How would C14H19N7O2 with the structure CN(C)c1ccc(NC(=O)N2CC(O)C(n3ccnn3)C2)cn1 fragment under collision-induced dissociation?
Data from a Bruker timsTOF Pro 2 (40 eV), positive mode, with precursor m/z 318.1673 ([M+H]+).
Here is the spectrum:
121.041 11 C6H5N2O+
149.060 21
162.067 4 C8H8N3O+
164.083 100 C8H10N3O+
233.141 5 C12H17N4O+
CCS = 176.7
